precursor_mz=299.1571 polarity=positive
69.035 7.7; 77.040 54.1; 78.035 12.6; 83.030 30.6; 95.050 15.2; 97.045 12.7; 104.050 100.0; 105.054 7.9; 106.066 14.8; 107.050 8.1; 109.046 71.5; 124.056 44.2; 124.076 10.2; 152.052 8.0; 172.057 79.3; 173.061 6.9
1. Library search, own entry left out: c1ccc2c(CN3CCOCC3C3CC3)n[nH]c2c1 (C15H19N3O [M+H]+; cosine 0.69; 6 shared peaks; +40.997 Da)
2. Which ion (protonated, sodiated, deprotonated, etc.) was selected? [M+H]+
3. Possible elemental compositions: C15H20F2N2O2 (+1.8 ppm), C10H21ClF2N6 (+4.7 ppm), C11H27N2O3PS (+6.1 ppm), C17H27ClS (-8.0 ppm), C21H18N2 (+9.5 ppm); 24 CHNOPSFCl formulas within 10 ppm
4. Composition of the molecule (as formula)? C15H20F2N2O2
5. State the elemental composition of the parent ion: C15H21F2N2O2+
6. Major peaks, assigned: 172.057 C8H8F2NO+, 124.076 C7H10NO+, 95.050 C6H7O+, 69.035 C4H5O+
7. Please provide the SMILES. C(=O)(Nc1ccc(C)c(OC(F)F)c1)C1CCNC1CC
8. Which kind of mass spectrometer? Bruker timsTOF Pro 2
9. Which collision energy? 60 eV
10. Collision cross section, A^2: 167.7
